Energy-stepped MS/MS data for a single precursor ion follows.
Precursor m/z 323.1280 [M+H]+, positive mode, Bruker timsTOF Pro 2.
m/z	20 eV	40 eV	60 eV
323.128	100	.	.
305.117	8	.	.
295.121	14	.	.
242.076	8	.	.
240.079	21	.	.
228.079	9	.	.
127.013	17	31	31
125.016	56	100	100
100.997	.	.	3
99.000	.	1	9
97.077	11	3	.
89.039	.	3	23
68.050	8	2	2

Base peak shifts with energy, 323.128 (C15H20ClN4O2+) first, then 125.016 (C7H6Cl+) at the top of the ramp.
Elemental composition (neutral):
C15H19ClN4O2
Assigned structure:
Cn1cc(CN(CCCC(=O)O)Cc2ccc(Cl)cc2)nn1
